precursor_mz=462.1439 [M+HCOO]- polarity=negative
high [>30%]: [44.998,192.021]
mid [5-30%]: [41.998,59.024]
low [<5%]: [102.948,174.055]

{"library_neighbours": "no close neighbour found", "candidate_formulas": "C21H24ClN3O4 (+0.4 ppm), C13H22F3N5O7 (-3.4 ppm), C16H33Cl2N3OS2 (+3.6 ppm); 73 CHNOPSFCl formulas within 5 ppm", "formula": "C21H24ClN3O4", "fragments": "174.055 C10H8NO2-; 59.024 CH3N2O-; 41.998 CNO-", "diagnostic_ions": "41.998 = cyanate", "smiles": "COc1ccc(CCNC(=O)NC2CC(=O)N(c3ccc(Cl)cc3)C2)cc1OC", "instrument": "Orbitrap ID-X", "collision_energy": "60% (normalized)"}
